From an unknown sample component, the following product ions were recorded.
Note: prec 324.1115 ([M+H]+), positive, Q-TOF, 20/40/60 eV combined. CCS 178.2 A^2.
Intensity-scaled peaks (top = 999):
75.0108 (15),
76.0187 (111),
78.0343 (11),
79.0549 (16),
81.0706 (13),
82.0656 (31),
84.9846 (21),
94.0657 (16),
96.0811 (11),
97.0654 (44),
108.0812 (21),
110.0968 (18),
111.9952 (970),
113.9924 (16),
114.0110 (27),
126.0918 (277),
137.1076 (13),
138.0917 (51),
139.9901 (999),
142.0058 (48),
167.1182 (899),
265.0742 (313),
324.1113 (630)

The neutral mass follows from [M+H]+ as 324.1115 - 1.0073 = 323.1042 Da.
Mass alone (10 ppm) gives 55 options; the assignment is C15H18ClN3O3, error +1.7 ppm, RDBE 8.
Product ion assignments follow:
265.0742 C13H14ClN2O2+, loss of C2H5NO
167.1182 C9H15N2O+, loss of C6H4ClNO2
139.9901 C6H3ClNO+, loss of C9H16N2O2
126.0918 C7H12NO+, loss of C8H7ClN2O2
111.9952 C5H3ClN+, loss of C10H16N2O3
Fragment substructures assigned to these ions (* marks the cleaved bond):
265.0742 *C12CCOCC1CN(C(=O)c1cncc(Cl)c1)C2
139.9901 *C(=O)c1cncc(Cl)c1
126.0918 *N1CC2COCCC2(*)C1
111.9952 *c1cncc(Cl)c1
Annotation: CNC(=O)C12CCOCC1CN(C(=O)c1cncc(Cl)c1)C2, C15H18ClN3O3
Caveat: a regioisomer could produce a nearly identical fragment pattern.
